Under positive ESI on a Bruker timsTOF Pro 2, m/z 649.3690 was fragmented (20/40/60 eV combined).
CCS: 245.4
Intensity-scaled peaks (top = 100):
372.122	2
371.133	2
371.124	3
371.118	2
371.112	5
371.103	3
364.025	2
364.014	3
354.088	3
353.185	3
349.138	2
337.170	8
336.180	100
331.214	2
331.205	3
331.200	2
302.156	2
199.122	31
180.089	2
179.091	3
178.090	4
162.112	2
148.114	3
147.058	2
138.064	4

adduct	[2M+Na]+
neutral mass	313.1903
formula	C17H23N5O
fragments	336.180 C17H23N5NaO+, 199.122 C11H16N2Na+
smiles	CCn1cc(NC(=O)N2Cc3ccccc3N(C)CC2C)cn1
